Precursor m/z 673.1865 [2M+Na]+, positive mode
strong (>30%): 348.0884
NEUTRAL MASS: 325.0984
FORMULA: C15H19NO5S
INSTRUMENT: Bruker timsTOF Pro 2
COLLISION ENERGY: 40 eV
CCS: 240.2
